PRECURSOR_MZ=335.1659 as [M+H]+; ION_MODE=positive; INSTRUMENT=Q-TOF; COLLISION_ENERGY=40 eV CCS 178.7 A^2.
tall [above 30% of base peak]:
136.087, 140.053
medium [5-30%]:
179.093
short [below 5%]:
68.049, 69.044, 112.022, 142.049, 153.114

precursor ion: C15H23N6OS+
formula: C15H22N6OS
smiles: C1(NC(=O)NC(CC)c2nc(C)cs2)CCCn2nc(C)nc21
